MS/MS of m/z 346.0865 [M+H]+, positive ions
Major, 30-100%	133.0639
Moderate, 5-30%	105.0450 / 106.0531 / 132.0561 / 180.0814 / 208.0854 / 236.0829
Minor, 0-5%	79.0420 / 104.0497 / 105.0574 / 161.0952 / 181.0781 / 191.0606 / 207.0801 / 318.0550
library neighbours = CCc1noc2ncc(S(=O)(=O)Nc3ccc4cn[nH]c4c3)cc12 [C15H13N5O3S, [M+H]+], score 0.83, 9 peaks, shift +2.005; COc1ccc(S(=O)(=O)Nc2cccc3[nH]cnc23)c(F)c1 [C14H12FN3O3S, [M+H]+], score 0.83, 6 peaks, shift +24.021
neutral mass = 345.0783
formula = C16H15N3O4S
precursor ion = C16H16N3O4S+
fragments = 133.0639 C9H9O+; 132.0561 C7H6N3+
smiles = CCOC(=O)c1ccc(S(=O)(=O)Nc2ccc3cn[nH]c3c2)cc1
instrument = Bruker timsTOF Pro 2
collision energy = 40 eV
ccs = 191.5
